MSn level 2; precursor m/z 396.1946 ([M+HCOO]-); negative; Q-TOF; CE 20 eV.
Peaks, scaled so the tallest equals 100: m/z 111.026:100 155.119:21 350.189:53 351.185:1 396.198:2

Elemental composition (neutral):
C18H26FN3O3
Q: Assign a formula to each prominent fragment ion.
350.189 C18H25FN3O3-; 155.119 C8H15N2O-; 111.026 C6H4FO-
Annotation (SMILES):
CCNC(=O)C1CCCN(C(=O)NC(C)COc2ccc(F)cc2)C1
Compound:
N3-ethyl-N1-[1-(4-fluorophenoxy)propan-2-yl]piperidine-1,3-dicarboxamide
